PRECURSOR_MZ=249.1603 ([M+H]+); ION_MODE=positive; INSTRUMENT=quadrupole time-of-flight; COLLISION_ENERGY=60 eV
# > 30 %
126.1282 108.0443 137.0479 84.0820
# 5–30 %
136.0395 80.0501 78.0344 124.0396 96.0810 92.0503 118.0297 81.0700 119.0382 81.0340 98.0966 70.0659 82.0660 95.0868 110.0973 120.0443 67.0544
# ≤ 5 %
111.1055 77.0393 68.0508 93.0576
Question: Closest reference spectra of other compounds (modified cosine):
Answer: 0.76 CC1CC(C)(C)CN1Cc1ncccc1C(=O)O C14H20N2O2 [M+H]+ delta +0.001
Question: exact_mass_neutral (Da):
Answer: 248.1525
Question: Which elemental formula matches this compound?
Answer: C14H20N2O2
Question: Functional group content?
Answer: carboxylic acid; tertiary amine; pyridine
Question: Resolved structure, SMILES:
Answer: C1CCCC(C)CN1Cc1ccc(C(=O)O)cn1
